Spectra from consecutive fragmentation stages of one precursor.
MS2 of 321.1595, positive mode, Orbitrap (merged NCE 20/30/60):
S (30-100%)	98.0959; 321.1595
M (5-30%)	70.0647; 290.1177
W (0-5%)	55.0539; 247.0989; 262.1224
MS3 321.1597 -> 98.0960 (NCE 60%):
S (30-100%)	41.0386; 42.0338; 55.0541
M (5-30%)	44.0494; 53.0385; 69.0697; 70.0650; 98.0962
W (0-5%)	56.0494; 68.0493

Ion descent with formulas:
C20H21N2O2+ -(C14H9NO2)-> C6H12N+
Adduct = [M+H]+
Formula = C20H20N2O2
Smiles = O=C(CN1CCCCC1)Nc1cccc2c1C(=O)c1ccccc1-2
